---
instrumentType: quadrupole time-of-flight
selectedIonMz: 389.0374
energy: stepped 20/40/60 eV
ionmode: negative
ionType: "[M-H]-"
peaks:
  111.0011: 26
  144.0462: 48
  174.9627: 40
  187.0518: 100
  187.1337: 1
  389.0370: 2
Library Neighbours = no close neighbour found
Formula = C18H15ClN2O4S
Groups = amide; sulfone; benzene ring; pyridine; aryl chloride
Smiles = O=C(NCCS(=O)(=O)c1ccc(Cl)cc1)c1cc2ccccc2c(=O)[nH]1
Name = N-[2-(4-chlorobenzenesulfonyl)ethyl]-1-oxo-1,2-dihydroisoquinoline-3-carboxamide
